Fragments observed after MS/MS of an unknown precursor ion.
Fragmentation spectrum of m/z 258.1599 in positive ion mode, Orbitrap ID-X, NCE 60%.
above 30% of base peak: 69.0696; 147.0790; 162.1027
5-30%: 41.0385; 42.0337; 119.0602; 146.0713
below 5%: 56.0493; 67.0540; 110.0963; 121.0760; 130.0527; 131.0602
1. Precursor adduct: [M+H]+
2. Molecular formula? C15H19N3O
3. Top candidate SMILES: CN(C(=O)C1CCCC1)c1nc2ccccc2n1C
4. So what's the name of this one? N-methyl-N-(1-methyl-1H-1,3-benzodiazol-2-yl)cyclopentanecarboxamide
